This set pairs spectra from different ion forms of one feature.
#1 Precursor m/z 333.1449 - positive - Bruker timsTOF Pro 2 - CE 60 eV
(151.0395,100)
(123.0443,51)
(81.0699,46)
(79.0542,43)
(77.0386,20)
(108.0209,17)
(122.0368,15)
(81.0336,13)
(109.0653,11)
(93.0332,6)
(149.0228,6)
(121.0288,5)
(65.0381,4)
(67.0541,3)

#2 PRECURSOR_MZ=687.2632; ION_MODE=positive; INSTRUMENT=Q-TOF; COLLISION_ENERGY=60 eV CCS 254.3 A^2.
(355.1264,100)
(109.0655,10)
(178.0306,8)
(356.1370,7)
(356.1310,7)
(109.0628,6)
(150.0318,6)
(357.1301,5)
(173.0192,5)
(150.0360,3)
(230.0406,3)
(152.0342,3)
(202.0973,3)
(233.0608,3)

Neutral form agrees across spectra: 332.1376 from 333.1449 as [M+H]+, 332.1370 from 687.2632 as [2M+Na]+.
{"formula": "C17H20N2O5", "fragments": "from the [M+H]+ precursor, 151.0395 C8H7O3+, 123.0443 C7H7O2+, 81.0699 C6H9+, 79.0542 C6H7+, 77.0386 C6H5+", "smiles": "COc1cc(C(=O)NC(C)Cc2ccco2)ccc1OCC(N)=O"}
